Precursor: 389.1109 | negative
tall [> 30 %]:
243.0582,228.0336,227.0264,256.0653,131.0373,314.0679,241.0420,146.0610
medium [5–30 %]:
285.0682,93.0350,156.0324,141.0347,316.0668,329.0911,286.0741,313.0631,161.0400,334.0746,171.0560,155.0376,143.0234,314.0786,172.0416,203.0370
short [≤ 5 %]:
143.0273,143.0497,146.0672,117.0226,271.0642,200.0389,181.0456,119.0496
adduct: [M-H]-
candidate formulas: C20H17F3N2O3 (-2.4 ppm), C16H29Cl2FO3S (-4.3 ppm), C15H23ClF4N2OS (+6.7 ppm); 158 CHNOPSFCl formulas within 10 ppm
formula: C20H17F3N2O3
fragments: 314.0679 C17H9F3N2O-; 256.0653 C14H9FN2O2-; 146.0610 C9H8NO-; 131.0373 C8H5NO-; 93.0350 C6H5O-
smiles: COc1cc(CNC(=O)C2Cc3ccccc3OC2C(F)(F)F)ccc1C#N
instrument: Bruker timsTOF Pro 2
collision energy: 40 eV
ccs: 185.8
